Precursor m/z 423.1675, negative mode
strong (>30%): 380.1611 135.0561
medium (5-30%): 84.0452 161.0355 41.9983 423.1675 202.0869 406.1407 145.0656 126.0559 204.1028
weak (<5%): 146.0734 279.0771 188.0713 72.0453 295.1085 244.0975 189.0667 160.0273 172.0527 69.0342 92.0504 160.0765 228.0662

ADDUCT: [M-H]-
CANDIDATE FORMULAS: C22H24N4O5 (+0.3 ppm), C23H28N4S2 (-1.8 ppm), C21H29ClN2O5 (-4.1 ppm); 82 CHNOPSFCl formulas within 5 ppm
FORMULA: C22H24N4O5
NEUTRAL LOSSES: CHNO (isocyanic acid) to 380.1611
DIAGNOSTIC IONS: 41.9983 = cyanate
SMILES: COc1ccc(C2C(C(=O)Nc3cccc(C(=O)NC(N)=O)c3)CCC(=O)N2C)cc1
INSTRUMENT: Orbitrap ID-X, MSn scans merged into one pseudo-MS2
COLLISION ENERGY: NCE 20/30/40/60 merged
